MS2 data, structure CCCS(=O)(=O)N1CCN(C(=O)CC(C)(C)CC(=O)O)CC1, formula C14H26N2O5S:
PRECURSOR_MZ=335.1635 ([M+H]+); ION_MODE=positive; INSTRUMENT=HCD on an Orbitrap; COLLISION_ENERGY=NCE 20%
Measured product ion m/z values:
abundant, >30%: 193.1008, 317.1534
less abundant, 5-30%: 143.0704, 289.1589
low abundance, <5%: 335.1639
